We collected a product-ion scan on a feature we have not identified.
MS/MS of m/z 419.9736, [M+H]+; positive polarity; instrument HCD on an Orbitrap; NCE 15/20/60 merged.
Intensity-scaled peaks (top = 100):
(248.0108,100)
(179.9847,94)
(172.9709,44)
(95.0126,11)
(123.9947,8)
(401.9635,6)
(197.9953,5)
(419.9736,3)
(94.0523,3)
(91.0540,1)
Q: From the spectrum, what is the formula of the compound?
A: C17H11BrClN3O3
Q: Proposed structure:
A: O=C(Nc1ccc(Cl)cc1C(=O)Nc1ccc(Br)cn1)c1ccco1
